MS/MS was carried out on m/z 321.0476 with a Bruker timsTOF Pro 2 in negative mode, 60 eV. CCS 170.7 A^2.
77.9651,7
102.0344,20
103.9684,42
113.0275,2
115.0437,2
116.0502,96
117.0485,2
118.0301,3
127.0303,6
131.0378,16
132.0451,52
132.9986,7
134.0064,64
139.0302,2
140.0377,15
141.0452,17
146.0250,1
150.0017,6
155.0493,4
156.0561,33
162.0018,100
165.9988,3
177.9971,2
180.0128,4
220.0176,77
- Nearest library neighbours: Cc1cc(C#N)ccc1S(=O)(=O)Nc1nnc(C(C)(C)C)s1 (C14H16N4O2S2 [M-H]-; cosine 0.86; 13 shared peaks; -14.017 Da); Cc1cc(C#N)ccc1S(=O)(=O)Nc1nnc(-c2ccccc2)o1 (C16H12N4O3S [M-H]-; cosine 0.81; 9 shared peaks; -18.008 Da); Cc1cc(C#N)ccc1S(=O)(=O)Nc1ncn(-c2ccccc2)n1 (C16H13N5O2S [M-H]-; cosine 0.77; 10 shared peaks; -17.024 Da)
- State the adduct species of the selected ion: [M-H]-
- Possible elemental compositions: C11H13F6O2P (-2.7 ppm), C13H14N4O2S2 (-2.9 ppm), C16H7F5N2 (+6.0 ppm), C10H7FN8O4 (-7.9 ppm), C12H10F4N2O4 (-8.7 ppm); 96 CHNOPSFCl formulas within 10 ppm
- Neutral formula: C13H14N4O2S2
- Index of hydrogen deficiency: 9
- Predicted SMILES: Cc1ccc(C#N)cc1S(=O)(=O)Nc1nnc(C(C)C)s1
- Identity: 5-cyano-2-methyl-N-[5-(propan-2-yl)-1,3,4-thiadiazol-2-yl]benzene-1-sulfonamide
